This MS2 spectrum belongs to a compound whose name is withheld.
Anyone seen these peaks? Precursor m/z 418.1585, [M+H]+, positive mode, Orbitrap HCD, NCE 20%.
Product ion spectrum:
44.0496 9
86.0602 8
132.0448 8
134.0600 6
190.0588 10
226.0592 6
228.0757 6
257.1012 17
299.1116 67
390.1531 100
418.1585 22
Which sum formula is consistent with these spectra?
C19H18F3N7O
Identify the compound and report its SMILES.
O=C(Cn1nnc2ccccc21)N1CC2CN(c3nccc(C(F)(F)F)n3)CC2C1
